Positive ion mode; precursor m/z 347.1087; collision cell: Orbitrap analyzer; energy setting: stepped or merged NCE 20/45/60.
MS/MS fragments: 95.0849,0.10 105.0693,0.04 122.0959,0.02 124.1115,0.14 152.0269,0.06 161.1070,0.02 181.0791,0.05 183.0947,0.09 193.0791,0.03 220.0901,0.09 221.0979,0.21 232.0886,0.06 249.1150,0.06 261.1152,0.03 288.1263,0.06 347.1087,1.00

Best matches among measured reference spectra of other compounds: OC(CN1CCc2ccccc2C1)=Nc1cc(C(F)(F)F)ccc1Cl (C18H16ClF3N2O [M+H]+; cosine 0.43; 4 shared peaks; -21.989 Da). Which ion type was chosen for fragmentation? [M+H]+. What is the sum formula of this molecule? C17H19ClN4S. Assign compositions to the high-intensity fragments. 221.0979 C11H15N3S+, 124.1115 C8H14N+, 95.0849 C7H11+. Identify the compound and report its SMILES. CC1CCC2(CC1)C(Nc1cccc(Cl)c1)=NC(=S)N2CC#N.
